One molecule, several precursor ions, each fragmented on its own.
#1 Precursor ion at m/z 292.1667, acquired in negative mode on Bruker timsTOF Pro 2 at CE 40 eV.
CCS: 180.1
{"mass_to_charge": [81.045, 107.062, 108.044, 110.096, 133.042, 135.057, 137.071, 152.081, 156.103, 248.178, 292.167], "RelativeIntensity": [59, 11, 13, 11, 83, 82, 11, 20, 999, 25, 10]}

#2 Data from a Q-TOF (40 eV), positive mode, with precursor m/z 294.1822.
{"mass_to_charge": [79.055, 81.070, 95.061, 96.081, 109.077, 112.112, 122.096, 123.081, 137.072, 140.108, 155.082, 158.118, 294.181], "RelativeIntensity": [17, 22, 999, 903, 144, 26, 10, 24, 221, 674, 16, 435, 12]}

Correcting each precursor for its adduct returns 293.1740 from 292.1667 as [M-H]-, 293.1749 from 294.1822 as [M+H]+.
- Formula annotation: C15H23N3O3
- Assign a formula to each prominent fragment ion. from the [M-H]- precursor, 156.103 C8H14NO2-, 135.057 C7H7N2O-, 133.042 C7H5N2O-, 81.045 C4H5N2-
- Write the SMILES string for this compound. Cn1nccc1CCC(=O)N1CCCC(CCC(=O)O)C1
- What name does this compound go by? 3-{1-[3-(1-methyl-1H-pyrazol-5-yl)propanoyl]piperidin-3-yl}propanoic acid
